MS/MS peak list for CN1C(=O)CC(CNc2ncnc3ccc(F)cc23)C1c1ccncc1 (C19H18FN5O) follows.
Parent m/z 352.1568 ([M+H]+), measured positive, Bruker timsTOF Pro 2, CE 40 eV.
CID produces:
    mz:80.050 abundance:25
    mz:110.061 abundance:22
    mz:130.066 abundance:59
    mz:132.081 abundance:20
    mz:149.052 abundance:23
    mz:158.061 abundance:18
    mz:161.108 abundance:33
    mz:164.063 abundance:99
    mz:176.063 abundance:70
    mz:186.060 abundance:46
    mz:189.103 abundance:100
    mz:335.131 abundance:47
